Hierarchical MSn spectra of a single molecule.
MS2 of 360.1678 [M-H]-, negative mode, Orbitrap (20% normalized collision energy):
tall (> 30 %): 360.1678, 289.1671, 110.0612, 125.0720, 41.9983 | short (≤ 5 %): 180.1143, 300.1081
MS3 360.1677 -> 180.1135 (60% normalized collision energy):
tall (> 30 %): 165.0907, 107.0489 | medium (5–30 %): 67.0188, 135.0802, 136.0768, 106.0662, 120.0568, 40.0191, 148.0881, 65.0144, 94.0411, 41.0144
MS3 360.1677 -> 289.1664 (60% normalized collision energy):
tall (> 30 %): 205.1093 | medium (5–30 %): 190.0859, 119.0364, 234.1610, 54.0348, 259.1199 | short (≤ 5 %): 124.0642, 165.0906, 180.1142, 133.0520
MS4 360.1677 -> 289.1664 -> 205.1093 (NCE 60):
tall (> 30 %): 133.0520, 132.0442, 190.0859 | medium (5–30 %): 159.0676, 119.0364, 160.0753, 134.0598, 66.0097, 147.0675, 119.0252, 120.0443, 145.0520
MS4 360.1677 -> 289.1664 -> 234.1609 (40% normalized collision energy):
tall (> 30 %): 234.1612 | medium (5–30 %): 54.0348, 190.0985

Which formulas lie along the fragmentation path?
C17H22N5O4- -(C8H8N2O3)-> C9H14N3O-
Formula: C17H23N5O4
Smiles: CC(C)c1cc(NC(=O)C(=O)Nc2cc(C3CCCOC3)nn2C)no1
